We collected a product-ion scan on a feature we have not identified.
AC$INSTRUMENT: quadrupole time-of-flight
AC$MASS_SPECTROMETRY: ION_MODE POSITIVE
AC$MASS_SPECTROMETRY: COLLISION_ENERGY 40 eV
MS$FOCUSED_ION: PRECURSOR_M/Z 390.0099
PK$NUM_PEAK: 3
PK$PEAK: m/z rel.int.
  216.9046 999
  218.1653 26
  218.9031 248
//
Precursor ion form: [M+H]+
Mass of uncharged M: 389.0029
Peak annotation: 216.9046 C7H3BrClO+
State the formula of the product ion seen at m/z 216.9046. C7H3BrClO+
From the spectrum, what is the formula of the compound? C15H17BrClNO4
functional_groups: carboxylic acid, amide, benzene ring, aryl chloride, aryl bromide
Elucidated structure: O=C(O)CCN(C(=O)c1ccc(Br)cc1Cl)C1CCOCC1
